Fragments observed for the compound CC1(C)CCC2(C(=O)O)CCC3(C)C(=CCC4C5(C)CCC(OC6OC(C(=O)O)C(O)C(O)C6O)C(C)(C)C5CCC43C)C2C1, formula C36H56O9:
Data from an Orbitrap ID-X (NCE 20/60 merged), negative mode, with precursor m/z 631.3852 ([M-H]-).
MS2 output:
55.018: 6.1 C3H3O-, 57.034: 20.4 C3H5O-, 59.013: 9.0 C2H3O2-, 71.013: 12.7 C3H3O2-, 72.992: 7.3 C2HO3-, 75.008: 97.3 C2H3O3-, 83.013: 5.7 C4H3O2-, 85.029: 100.0 C4H5O2-, 87.008: 6.1 C3H3O3-, 95.013: 13.2 C5H3O2-, 99.008: 7.4 C4H3O3-, 112.016: 5.3 C5H4O3-, 113.024: 50.3 C5H5O3-, 117.019: 4.3 C4H5O4-, 455.352: 12.6 C30H47O3-, 631.385: 59.3
